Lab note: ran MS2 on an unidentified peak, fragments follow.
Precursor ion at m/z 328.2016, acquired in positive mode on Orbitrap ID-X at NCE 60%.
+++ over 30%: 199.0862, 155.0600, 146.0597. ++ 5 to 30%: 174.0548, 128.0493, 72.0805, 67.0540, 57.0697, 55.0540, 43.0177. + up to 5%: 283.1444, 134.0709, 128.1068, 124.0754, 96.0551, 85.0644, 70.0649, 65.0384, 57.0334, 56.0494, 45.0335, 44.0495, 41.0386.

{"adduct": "[M+H]+", "formula": "C19H25N3O2", "groups": "amide; tertiary amine; benzene ring; pyridine", "smiles": "c1cccc2nc(C(=O)N(CCN(C)C)C3CCOCC3)ccc12"}
